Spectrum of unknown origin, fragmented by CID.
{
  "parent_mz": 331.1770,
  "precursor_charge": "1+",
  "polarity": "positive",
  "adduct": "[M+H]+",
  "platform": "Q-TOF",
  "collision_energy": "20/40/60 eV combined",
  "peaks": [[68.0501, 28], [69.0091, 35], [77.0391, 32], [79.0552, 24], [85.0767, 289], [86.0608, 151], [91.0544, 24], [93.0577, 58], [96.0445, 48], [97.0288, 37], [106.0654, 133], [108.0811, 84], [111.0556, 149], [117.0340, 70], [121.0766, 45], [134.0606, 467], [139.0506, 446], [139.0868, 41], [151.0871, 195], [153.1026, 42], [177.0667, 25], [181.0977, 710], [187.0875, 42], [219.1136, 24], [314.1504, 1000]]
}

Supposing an [M+H]+ ion, M works out to 331.1770 - 1.0073 = 330.1697 Da.
Candidate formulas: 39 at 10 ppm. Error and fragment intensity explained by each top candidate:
C17H22N4O3 +1.6 ppm, 87%
C12H23ClN8O +4.2 ppm, 73%
C11H23N8O2P +4.7 ppm, 87%
C10H19FN10O2 +6.3 ppm, 64%
Candidate C17H22N4O3 preferred (+1.6 ppm, RDBE 9); candidates such as C11H23N8O2P achieve the same coverage only with more heteroatom kinds.
Breaking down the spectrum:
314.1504 C17H20N3O3+, loss of ammonia (H3N)
181.0977 C9H13N2O2+, loss of C8H10N2O
151.0871 C8H11N2O+, loss of C9H12N2O2
139.0506 C6H7N2O2+, loss of C11H16N2O
134.0606 C8H8NO+, loss of C9H15N3O2
86.0608 C4H8NO+, loss of C13H15N3O2
85.0767 C4H9N2+, loss of C13H14N2O3
Pieces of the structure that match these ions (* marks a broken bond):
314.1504 *C(=O)c1ccc(NC(=O)CCCc2nc(CCC)no2)cc1C
181.0977 *C(=O)CCCc1nc(CCC)no1
139.0506 *C(=O)CCCc1nc(*)no1
134.0606 *c1ccc(C(N)=O)c(C)c1
Identified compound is 2-methyl-4-[4-(3-propyl-1,2,4-oxadiazol-5-yl)butanamido]benzamide; C17H22N4O3; CCCc1noc(CCCC(=O)Nc2ccc(C(N)=O)c(C)c2)n1
